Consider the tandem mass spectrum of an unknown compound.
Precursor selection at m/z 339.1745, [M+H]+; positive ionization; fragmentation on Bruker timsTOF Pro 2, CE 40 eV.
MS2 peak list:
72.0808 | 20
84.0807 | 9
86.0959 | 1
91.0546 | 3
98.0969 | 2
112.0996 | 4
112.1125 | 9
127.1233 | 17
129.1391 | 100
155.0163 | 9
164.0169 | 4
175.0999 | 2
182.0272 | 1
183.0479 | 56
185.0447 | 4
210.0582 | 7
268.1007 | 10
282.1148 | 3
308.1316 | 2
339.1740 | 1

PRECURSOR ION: C17H27N2O3S+
FRAGMENTS: 268.1007 C13H18NO3S+; 183.0479 C9H11O2S+; 155.0163 C7H7O2S+; 129.1391 C7H17N2+; 127.1233 C7H15N2+; 112.1125 C7H14N+; 84.0807 C5H10N+; 72.0808 C4H10N+
DIAGNOSTIC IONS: 91.0546 = benzyl/tropylium
FORMULA: C17H26N2O3S
SMILES: CCS(=O)(=O)c1cccc(CC(=O)N2C(C)CN(C)CC2C)c1
